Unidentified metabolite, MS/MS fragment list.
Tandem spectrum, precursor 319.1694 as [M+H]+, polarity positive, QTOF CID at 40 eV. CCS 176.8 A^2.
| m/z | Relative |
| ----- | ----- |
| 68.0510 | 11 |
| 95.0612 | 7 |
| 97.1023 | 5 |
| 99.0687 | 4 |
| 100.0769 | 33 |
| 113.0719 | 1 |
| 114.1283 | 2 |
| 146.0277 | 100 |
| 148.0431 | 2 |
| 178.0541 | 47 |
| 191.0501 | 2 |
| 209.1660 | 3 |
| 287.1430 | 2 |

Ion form [M+H]+; neutral M computed as 319.1694 - 1.0073 = 318.1621.
formula_candidates=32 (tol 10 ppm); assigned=C14H26N2O4S; error=+2.5 ppm; rdbe=3
Major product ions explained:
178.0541 C6H12NO3S+, loss of C8H15NO
146.0277 C5H8NO2S+, loss of C9H19NO2
100.0769 C5H10NO+, loss of C9H17NO3S
99.0687 C5H9NO+, loss of C9H18NO3S
97.1023 C7H13+, loss of C7H14N2O4S
95.0612 C5H7N2+, loss of C9H20O4S
68.0510 C4H6N+, loss of C10H21NO4S
Rough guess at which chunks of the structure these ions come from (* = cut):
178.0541 *C1CC(OC)CN1S(C)(=O)=O
146.0277 *C1CC(*)N(S(C)(=O)=O)C1
100.0769 *C1CC(OC)CN1*
99.0687 *C1CC(OC)CN1*
The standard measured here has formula C14H26N2O4S and structure C1(C)CCC(CNC(=O)C2CC(OC)CN2S(C)(=O)=O)C1.
